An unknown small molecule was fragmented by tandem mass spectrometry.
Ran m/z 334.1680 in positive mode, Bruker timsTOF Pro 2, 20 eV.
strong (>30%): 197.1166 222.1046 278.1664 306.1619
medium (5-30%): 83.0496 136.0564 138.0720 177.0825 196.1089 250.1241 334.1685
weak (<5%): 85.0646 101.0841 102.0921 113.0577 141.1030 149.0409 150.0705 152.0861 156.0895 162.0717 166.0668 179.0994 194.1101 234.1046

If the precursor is [M+H]+, then M = 334.1680 - 1.0073 = 333.1607 Da.
Elemental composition C16H20FN5O2 (+1.9 ppm, RDBE 9), picked from 37 formulas within 10 ppm.
Sub-formulas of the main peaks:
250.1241 C14H17FNO2+, loss of C2H4N4
149.0409 C9H6FO+, loss of C7H15N5O
138.0720 C8H9FN+, loss of C8H12N4O2
136.0564 C8H7FN+, loss of C8H14N4O2
83.0496 C5H7O+, loss of C11H14FN5O
Which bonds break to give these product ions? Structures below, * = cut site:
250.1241 *C(Cc1cccc(F)c1)C(=O)NCC1CCOC1
149.0409 *C(=O)C(*)Cc1cccc(F)c1
83.0496 *CC1CCOC1
So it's Cc1nnnn1C(Cc1cccc(F)c1)C(=O)NCC1CCOC1, which fits C16H20FN5O2.
